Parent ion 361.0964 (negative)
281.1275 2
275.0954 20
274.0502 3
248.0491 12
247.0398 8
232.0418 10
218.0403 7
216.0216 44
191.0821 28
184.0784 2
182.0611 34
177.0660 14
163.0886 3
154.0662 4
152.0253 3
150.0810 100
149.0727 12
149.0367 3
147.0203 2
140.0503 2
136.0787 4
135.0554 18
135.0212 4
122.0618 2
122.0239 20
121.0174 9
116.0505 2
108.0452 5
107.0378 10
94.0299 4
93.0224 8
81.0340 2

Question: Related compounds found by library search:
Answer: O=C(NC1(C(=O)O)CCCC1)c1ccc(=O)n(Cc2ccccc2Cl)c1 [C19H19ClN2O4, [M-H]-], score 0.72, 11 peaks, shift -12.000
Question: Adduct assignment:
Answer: [M-H]-
Question: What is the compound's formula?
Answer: C18H19ClN2O4
Question: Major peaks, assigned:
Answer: 275.0954 C15H16ClN2O-, 248.0491 C13H11ClNO2-, 216.0216 C12H7ClNO-, 191.0821 C10H11N2O2-, 182.0611 C12H8NO-, 177.0660 C9H9N2O2-, 135.0554 C7H7N2O-, 122.0239 C6H4NO2-
Question: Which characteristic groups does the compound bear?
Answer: carboxylic acid; amide; benzene ring; pyridine; aryl chloride
Question: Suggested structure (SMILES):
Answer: CC(C)C(NC(=O)c1ccc(=O)n(Cc2ccccc2Cl)c1)C(=O)O
Question: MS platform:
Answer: Bruker timsTOF Pro 2
Question: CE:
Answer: 40 eV
Question: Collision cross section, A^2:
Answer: 192.4
